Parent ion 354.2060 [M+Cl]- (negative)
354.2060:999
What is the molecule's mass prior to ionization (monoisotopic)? 319.2372
What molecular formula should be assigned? C17H29N5O
Formula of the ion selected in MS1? C17H29ClN5O-
Ring/double-bond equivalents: 6
Which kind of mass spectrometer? Orbitrap ID-X
Energy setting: merged NCE 15/20/60
